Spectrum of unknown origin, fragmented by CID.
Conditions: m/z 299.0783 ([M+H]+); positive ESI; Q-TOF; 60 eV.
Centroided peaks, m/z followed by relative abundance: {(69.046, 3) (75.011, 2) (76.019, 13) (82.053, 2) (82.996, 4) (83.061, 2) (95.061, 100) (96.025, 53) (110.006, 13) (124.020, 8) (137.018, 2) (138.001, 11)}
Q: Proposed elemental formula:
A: C12H12F2N4OS
Q: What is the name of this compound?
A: 2-[(difluoromethyl)sulfanyl]-N-[2-(1H-imidazol-2-yl)ethyl]pyridine-3-carboxamide
Q: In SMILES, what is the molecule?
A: S(c1ncccc1C(=O)NCCc1ncc[nH]1)C(F)F
